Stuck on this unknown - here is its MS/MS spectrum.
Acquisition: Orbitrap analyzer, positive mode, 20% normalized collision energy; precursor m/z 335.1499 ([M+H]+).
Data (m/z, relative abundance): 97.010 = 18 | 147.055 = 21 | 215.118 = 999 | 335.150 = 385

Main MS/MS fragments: 215.118 C13H15N2O+
Annotation, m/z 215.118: C13H15N2O+
Name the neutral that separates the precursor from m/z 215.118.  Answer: C6H4N2O
Candidate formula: C19H18N4O2
Double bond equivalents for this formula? 13
Functional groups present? nitrile; benzene ring; pyridine; piperidine
SMILES: N#Cc1ccnc(OCC2CCN(c3nc4ccccc4o3)CC2)c1
